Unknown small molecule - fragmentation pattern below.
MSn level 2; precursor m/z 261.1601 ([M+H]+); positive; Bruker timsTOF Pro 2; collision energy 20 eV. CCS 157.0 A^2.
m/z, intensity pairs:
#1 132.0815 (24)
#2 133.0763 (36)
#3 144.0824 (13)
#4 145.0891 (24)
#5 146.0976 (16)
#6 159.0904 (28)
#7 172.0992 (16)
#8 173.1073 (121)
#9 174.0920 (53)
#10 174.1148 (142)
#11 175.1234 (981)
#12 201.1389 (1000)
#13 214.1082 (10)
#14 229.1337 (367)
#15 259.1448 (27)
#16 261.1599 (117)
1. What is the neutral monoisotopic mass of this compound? 260.1525
2. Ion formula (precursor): C15H21N2O2+
3. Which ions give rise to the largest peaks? 229.1337 C14H17N2O+, 201.1389 C13H17N2+, 175.1234 C11H15N2+, 174.1148 C11H14N2+, 174.0920 C11H12NO+, 173.1073 C11H13N2+, 133.0763 C8H9N2+
4. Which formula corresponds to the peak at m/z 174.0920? C11H12NO+
5. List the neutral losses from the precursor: CH4O (methanol) to 229.1337, C4H8O2 (C4H8O2) to 173.1073
6. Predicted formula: C15H20N2O2
7. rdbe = 7
8. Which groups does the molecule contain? amide, methoxy, aniline nitrogen, benzene ring
9. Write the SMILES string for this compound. COC(C)C(=O)N1CCN(C2CC2)c2ccccc21
